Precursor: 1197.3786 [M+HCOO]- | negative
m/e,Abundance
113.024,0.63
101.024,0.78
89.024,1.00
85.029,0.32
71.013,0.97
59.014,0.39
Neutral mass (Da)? 1152.3803
What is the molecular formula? C42H72O36
Formula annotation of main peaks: 113.024 C5H5O3-, 101.024 C4H5O3-, 89.024 C3H5O3-, 71.013 C3H3O2-, 59.014 C2H3O2-
Compound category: Organic oxygen compounds / Organooxygen compounds
Candidate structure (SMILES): OCC1OC(OC2(COC3(COC4(COC5(COC6(COC7(CO)OC(CO)C(O)C7O)OC(CO)C(O)C6O)OC(CO)C(O)C5O)OC(CO)C(O)C4O)OC(CO)C(O)C3O)OC(CO)C(O)C2O)C(O)C(O)C1O
Compound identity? 1-Kestoheptaose
Instrument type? Orbitrap ID-X
Energy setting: stepped or merged NCE 15/20/60
